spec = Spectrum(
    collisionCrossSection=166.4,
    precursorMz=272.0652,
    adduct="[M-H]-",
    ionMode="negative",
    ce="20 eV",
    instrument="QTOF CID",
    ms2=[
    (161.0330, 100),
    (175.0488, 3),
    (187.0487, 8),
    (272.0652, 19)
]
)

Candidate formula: C11H10F3N3O2
SMILES: CN1C(=O)CC(Nc2ccc(C(F)(F)F)cn2)C1=O
